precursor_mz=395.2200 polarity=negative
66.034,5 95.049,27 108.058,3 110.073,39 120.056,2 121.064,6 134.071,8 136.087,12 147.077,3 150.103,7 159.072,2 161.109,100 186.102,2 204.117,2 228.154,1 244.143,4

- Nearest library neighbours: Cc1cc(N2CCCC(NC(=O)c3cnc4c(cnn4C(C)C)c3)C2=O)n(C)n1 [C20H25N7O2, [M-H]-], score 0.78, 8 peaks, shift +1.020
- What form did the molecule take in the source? [M-H]-
- So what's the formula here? C21H28N6O2
- Exercise: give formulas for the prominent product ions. 161.109 C10H13N2-, 136.087 C7H10N3-, 110.073 C5H8N3-
- Structural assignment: Cc1cc(N2CCCC(NC(=O)c3ccnc(N4CCC(C)C4)c3)C2=O)n(C)n1
- Which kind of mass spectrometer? Bruker timsTOF Pro 2
- Which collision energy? 60 eV
- Collision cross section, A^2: 209.8
